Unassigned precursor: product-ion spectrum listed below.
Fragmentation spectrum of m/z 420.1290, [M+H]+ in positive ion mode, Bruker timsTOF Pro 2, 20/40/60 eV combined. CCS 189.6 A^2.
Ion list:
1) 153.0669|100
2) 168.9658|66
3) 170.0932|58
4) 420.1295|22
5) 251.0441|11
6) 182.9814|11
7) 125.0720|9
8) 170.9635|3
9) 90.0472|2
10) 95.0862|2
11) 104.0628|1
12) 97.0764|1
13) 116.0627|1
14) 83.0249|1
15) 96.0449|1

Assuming [M+H]+, subtracting the adduct gives 420.1290 - 1.0073 = 419.1217 Da for the neutral.
Elemental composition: C20H26BrN3O2, +2.1 ppm, RDBE 9.
Fragment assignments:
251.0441 C13H16Br+, loss of C7H11N3O2
182.9814 C8H8Br+, loss of C12H19N3O2
170.0932 C7H12N3O2+, loss of C13H15Br
168.9658 C7H6Br+, loss of C13H21N3O2
153.0669 C7H9N2O2+, loss of C13H18BrN
125.0720 C6H9N2O+, loss of C14H18BrNO
Fragment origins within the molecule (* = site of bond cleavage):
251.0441 *C1(Cc2ccc(Br)cc2)CCCCC1
170.0932 *NC(=O)CCCc1nc(C)no1
168.9658 *Cc1ccc(Br)cc1
153.0669 *C(=O)CCCc1nc(C)no1
This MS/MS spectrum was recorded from Cc1noc(CCCC(=O)NC2(Cc3ccc(Br)cc3)CCCCC2)n1, which has the formula C20H26BrN3O2.
